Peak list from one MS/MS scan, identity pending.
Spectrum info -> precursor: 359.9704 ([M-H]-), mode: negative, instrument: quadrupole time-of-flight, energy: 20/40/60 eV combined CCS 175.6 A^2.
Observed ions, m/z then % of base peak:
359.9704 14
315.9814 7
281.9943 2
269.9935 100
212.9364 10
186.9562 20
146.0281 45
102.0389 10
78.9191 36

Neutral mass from [M-H]-: 359.9704 + 1.0073 = 360.9777 Da.
The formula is C13H13BrFNO3S (-1.9 ppm, RDBE 7).
Sub-formulas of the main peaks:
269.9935 C11H10BrFNO-, loss of C2H2O2S
186.9562 C7H5BrF-, loss of C6H7NO3S
146.0281 C5H8NO2S-, loss of C8H4BrFO
102.0389 C4H8NS-, loss of C9H4BrFO3
78.9191 Br-, loss of C13H12FNO3S; bromide
Answer: C13H13BrFNO3S, O=C(O)C1(NC(=O)Cc2ccc(F)c(Br)c2)CCSC1
